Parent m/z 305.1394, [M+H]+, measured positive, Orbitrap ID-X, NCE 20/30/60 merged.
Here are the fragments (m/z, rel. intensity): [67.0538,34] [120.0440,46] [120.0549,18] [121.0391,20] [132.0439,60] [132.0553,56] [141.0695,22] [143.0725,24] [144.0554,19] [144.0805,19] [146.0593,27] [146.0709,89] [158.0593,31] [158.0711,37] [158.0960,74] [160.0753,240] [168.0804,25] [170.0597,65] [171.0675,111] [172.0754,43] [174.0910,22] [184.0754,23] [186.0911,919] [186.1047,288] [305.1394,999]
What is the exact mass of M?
304.1324
Q: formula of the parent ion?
C18H17N4O+
Major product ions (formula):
186.0911 C12H12NO+, 160.0753 C10H10NO+, 146.0709 C8H8N3+
Composition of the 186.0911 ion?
C12H12NO+
Loss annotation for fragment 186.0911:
C6H5N3
Formula:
C18H16N4O
Rings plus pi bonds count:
13
Key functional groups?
aniline nitrogen, nitrile, benzene ring, pyridine, piperidine
SMILES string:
c1(N2CCCC(c3nc4ccccc4o3)C2)ccc(C#N)cn1
